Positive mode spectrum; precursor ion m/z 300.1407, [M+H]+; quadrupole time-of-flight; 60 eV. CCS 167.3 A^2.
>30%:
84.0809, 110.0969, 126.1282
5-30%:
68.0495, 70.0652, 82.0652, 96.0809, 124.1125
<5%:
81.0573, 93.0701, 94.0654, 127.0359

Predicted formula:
C15H19F2NO3
Canonical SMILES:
CCC(C(=O)O)N1CCC(Oc2ccc(F)cc2F)CC1
